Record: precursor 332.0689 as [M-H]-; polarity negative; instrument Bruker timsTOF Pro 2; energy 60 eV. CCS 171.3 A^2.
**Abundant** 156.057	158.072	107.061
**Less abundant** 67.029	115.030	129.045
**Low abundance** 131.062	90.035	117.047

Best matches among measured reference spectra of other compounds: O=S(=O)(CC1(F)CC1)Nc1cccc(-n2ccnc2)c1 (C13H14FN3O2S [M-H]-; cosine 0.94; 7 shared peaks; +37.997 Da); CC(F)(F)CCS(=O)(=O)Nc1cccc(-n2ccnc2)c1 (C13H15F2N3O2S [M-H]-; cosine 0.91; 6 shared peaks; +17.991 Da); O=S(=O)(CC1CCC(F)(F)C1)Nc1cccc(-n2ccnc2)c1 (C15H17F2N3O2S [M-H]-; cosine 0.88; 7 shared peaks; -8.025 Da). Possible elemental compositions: C13H14F3N3O2S (+0.9 ppm), C12H12N7O3P (+6.8 ppm), C23H11NO2 (-8.4 ppm), C10H18F3N3O2S2 (-9.2 ppm); 81 CHNOPSFCl formulas within 10 ppm. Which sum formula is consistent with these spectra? C13H14F3N3O2S. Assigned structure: O=S(=O)(CCCC(F)(F)F)Nc1cccc(-n2ccnc2)c1.
